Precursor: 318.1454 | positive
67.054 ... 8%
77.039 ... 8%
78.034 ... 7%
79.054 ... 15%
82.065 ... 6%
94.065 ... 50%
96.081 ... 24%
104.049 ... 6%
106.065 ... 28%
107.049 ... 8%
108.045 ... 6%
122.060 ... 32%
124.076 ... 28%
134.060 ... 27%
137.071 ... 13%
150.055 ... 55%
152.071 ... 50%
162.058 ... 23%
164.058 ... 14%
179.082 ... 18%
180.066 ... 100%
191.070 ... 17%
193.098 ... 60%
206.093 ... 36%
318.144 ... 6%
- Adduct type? [M+H]+
- Write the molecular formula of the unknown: C16H19N3O4
- Functional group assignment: amide; methoxy; pyridine
- SMILES: COc1cccnc1N(C)C(=O)c1coc(C2CCOCC2)n1
- Which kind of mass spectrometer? Bruker timsTOF Pro 2
- Energy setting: 40 eV
- Collision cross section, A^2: 176.0
